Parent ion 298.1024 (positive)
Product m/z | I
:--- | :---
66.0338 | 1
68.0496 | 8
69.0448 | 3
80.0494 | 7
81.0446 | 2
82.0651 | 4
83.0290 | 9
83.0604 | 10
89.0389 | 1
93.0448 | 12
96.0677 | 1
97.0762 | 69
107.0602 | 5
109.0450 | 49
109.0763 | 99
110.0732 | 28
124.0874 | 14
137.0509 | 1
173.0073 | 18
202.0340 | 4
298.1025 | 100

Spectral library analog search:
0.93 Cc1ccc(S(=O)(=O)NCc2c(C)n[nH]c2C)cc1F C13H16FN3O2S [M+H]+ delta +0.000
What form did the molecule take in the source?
[M+H]+
Monoisotopic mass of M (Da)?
297.0947
Formula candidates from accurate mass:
C13H13F6N (-0.3 ppm), C13H16FN3O2S (+1.3 ppm), C8H17ClFN7S (+4.2 ppm), C13H11N7O2 (-7.7 ppm); 34 CHNOPSFCl formulas within 10 ppm
Which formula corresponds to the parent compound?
C13H16FN3O2S
Label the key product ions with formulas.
173.0073 C7H6FO2S+; 124.0874 C6H10N3+; 109.0763 C6H9N2+; 109.0450 C7H6F+; 97.0762 C5H9N2+
Signature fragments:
109.0450 = fluorobenzyl
Report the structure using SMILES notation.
c1c(F)ccc(S(=O)(=O)NCc2cn(C)nc2C)c1C
MS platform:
Bruker timsTOF Pro 2
Collision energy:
stepped 20/40/60 eV
CCS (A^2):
167.6
